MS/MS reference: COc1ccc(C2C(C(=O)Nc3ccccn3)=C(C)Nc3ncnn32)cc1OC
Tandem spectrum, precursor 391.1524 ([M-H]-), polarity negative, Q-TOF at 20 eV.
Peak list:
93.046 : 7, 149.047 : 8, 271.120 : 100, 282.075 : 6, 283.084 : 8, 297.099 : 14, 298.107 : 8, 391.153 : 90
CCS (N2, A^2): 195.8
